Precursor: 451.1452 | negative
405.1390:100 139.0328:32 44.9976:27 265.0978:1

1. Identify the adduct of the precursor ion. [M+HCOO]-
2. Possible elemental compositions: C22H22N4O2S (+1.6 ppm), C12H20F2N10O2S (+2.6 ppm), C14H26F4N4OS2 (-3.5 ppm); 80 CHNOPSFCl formulas within 5 ppm
3. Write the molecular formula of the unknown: C22H22N4O2S
4. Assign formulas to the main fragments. 405.1390 C22H21N4O2S-
5. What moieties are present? amide, thioether, benzene ring, indole, furan, pyrimidine
6. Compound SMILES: c1ccc2[nH]cc(CCNC(=O)c3ccc(CSc4nc(C)cc(C)n4)o3)c2c1
7. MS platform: Orbitrap ID-X
8. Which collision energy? NCE 20
